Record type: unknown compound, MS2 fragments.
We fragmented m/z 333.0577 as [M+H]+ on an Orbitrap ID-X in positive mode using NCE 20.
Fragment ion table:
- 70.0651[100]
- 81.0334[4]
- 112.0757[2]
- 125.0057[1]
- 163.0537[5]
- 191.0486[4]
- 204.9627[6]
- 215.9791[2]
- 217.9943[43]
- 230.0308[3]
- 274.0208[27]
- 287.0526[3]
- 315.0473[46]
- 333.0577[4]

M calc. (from [M+H]+): 333.0577 - 1.0073 = 332.0504 Da
There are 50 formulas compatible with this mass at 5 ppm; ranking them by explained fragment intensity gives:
C12H16N2O5S2 +1.1 ppm, 100%
C11H14FN4O3PS -1.2 ppm, 99%
C10H10F2N6O3S +0.3 ppm, 98%
C14H13N4O2PS +2.2 ppm, 98%
The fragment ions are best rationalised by C12H16N2O5S2 (delta +1.1 ppm, RDBE 6).
Major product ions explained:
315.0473 C12H15N2O4S2+, loss of water (H2O)
274.0208 C10H12NO4S2+, loss of C2H5NO
217.9943 C7H8NO3S2+, loss of C5H9NO2
204.9627 C6H5O4S2+, loss of C6H12N2O
191.0486 C6H11N2O3S+, loss of C6H6O2S
163.0537 C5H11N2O2S+, loss of C7H6O3S
81.0334 C5H5O+, loss of C7H12N2O4S2
70.0651 C4H8N+, loss of C8H9NO5S2; pyrrolinium (proline/pyrrolidine immonium)
Pieces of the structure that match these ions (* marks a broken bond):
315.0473 *C(=O)c1scc(C)c1S(=O)(=O)N1CCCC1C(=O)NC
274.0208 *C1CCCN1S(=O)(=O)c1c(C)csc1C(=O)O
204.9627 *S(=O)(=O)c1c(C)csc1C(=O)O
191.0486 *S(=O)(=O)N1CCCC1C(=O)NC
Output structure CNC(=O)C1CCCN1S(=O)(=O)c1c(C)csc1C(=O)O, formula C12H16N2O5S2.
